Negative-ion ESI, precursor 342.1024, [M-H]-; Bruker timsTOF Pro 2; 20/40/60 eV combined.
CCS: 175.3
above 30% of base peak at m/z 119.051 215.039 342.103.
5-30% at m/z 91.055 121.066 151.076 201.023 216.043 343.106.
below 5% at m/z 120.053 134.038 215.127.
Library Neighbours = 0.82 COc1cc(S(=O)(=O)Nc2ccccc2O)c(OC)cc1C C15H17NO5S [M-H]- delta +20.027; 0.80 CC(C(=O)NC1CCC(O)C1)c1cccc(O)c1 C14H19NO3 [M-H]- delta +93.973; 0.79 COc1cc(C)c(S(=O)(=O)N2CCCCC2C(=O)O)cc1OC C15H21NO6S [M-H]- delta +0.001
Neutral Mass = 343.1090
Candidate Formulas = C15H21NO6S (+2.1 ppm), C9H19F5N3O3P (+3.7 ppm), C15H22Cl2F3N (+4.5 ppm), C13H18ClF4N3O (+6.5 ppm); 69 CHNOPSFCl formulas within 10 ppm
Formula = C15H21NO6S
Fragments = 215.039 C9H11O4S-; 151.076 C9H11O2-; 121.066 C8H9O-; 119.051 C8H7O-; 91.055 C7H7-
Smiles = COCc1ccc(OC)c(S(=O)(=O)N2CCCCC2C(=O)O)c1
